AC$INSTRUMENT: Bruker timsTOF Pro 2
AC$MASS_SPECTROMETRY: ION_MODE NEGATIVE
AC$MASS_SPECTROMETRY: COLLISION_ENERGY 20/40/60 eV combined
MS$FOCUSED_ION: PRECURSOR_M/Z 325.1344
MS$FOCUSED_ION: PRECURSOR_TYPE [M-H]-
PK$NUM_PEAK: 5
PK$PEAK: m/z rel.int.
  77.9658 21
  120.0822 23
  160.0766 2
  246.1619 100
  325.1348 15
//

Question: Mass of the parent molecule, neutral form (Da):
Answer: 326.1413
Question: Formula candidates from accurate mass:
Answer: C14H22N4O3S (+1.3 ppm), C9H23ClN8OS (+3.9 ppm), C10H21F2N6O2P (-4.6 ppm), C11H21ClF2N6O (-5.1 ppm), C18H24ClFO2 (-9.8 ppm); 44 CHNOPSFCl formulas within 10 ppm
Question: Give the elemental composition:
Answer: C14H22N4O3S
Question: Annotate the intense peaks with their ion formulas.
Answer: 246.1619 C14H20N3O-; 120.0822 C8H10N-; 77.9658 NO2S-
Question: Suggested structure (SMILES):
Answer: Cc1cc(C)cc(NC(=O)CN2CCN(S(N)(=O)=O)CC2)c1
Question: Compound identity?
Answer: N-(3,5-dimethylphenyl)-2-(4-sulfamoylpiperazin-1-yl)acetamide
